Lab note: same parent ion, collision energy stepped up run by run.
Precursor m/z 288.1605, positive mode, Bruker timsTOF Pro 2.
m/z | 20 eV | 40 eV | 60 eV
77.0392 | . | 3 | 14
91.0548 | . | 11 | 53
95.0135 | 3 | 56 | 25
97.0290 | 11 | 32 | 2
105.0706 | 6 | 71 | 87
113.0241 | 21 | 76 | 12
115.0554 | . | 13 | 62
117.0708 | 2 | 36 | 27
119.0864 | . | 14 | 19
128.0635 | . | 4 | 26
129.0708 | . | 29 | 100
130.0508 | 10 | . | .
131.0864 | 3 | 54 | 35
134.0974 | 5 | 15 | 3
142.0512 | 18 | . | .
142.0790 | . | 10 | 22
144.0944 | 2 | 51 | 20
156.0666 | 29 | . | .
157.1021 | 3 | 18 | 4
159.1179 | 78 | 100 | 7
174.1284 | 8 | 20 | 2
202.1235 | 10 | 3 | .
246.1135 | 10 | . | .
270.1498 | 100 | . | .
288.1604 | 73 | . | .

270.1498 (C17H20NO2+) rules the low-energy spectrum, and 129.0708 (C10H9+) rules the high-energy one.
ADDUCT	[M+H]+
FORMULA	C17H21NO3
SMILES	Cc1ccccc1C1CC(C)N(C(=O)C2(C(=O)O)CC2)C1
NAME	1-[2-methyl-4-(2-methylphenyl)pyrrolidine-1-carbonyl]cyclopropane-1-carboxylic acid
